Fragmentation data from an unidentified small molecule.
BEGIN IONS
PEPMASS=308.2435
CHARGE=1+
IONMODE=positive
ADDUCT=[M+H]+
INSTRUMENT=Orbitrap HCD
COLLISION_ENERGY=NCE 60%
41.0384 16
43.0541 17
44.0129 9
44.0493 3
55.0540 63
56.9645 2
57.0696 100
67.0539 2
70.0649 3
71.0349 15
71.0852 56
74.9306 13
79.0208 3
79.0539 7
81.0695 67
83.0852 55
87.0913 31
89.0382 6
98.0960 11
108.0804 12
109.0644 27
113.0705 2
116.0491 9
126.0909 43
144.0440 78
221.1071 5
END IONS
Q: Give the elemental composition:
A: C16H29N5O
Q: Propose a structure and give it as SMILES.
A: C(C)(CCCC(C)C)NC(=O)C1(n2cnnn2)CCCCC1
Q: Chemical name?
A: N-(6-methylheptan-2-yl)-1-(1H-tetrazol-1-yl)cyclohexanecarboxamide
